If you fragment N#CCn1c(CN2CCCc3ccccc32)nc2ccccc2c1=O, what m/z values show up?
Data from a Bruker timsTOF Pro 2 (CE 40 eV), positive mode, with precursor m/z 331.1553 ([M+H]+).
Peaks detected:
mz,intensity,formula
118.0657,6,C8H8N+
130.0657,3,C9H8N+
131.0735,6,C9H9N+
146.0974,100,C10H12N+
CCS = 180.9
